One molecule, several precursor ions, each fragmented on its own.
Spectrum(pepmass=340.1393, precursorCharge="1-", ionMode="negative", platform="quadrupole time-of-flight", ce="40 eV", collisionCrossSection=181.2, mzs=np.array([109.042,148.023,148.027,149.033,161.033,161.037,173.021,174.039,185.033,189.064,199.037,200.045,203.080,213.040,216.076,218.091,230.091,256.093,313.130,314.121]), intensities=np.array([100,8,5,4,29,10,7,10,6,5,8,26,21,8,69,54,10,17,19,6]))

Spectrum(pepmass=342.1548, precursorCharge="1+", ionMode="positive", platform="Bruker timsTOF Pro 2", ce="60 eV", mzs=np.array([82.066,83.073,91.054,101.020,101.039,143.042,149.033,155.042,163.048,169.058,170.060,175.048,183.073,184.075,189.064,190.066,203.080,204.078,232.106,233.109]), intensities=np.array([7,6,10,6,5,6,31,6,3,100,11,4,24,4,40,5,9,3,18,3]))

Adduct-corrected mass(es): 341.1466 from 340.1393 as [M-H]-; 341.1475 from 342.1548 as [M+H]+.
{"formula": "C15H18F3N5O", "fragments": "from the [M+H]+ precursor, 232.106 C10H13F3N3+; 203.080 C9H10F3N2+; 189.064 C8H8F3N2+; 183.073 C9H9F2N2+; 149.033 C5H4F3N2+", "smiles": "FC(F)(F)c1cc(C2CCCN(Cc3nnc(C4CC4)o3)C2)n[nH]1"}
